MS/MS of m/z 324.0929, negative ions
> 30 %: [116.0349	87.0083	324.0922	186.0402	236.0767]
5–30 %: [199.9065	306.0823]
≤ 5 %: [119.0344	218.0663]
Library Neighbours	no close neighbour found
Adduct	[M-H]-
Neutral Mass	325.1009
Formula	C11H19NO10
Class	Carbohydrates and carbohydrate conjugates
Smiles	O=C(CO)NC1C(O)CC(O)(C(=O)O)OC1C(O)C(O)CO
Name	3,5-Dideoxy-5-((Hydroxyacetyl)amino)-D-glycero-D-galacto-2-nonulosonic Acid
Main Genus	Homo
Instrument	Orbitrap ID-X
Collision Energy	NCE 15%
